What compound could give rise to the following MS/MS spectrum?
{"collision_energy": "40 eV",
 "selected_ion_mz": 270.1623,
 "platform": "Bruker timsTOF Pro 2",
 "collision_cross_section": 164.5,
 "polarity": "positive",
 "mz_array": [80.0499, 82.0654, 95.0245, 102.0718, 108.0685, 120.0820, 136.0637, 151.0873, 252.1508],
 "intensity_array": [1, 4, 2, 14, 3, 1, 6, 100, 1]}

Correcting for [M+H]+, the parent compound comes out at 270.1623 - 1.0073 = 269.1550 Da.
Mass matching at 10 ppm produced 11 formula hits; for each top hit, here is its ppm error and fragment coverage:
C11H25FNO3P -2.2 ppm, 96%
C13H20FN3O2 +4.0 ppm, 100%
C8H21ClFN7 +7.1 ppm, 94%
C13H20FN3O2 accounts for the largest share of fragment intensity and is selected (+4.0 ppm, RDBE 5).
Peak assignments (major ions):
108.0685 C6H8N2+, loss of C7H13FNO2
102.0718 C5H9FN+, loss of C8H12N2O2
82.0654 C5H8N+, loss of C8H13FN2O2
Substructure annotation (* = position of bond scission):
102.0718 *CC1CC(F)CN1*
Top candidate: [(2S,4S)-1-(3-tert-butyl-1H-pyrazole-5-carbonyl)-4-fluoropyrrolidin-2-yl]methanol, C13H20FN3O2, SMILES CC(C)(C)c1cc(C(=O)N2CC(F)CC2CO)[nH]n1
